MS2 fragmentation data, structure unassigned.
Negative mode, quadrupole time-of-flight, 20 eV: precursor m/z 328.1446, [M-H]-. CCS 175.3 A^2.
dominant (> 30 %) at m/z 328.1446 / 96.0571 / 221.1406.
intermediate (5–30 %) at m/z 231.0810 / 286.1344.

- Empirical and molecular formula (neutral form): C13H23N5O3S
- Which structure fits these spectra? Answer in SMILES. Cc1nc(C)n(C2CCCN(C(=O)CCNS(C)(=O)=O)C2)n1
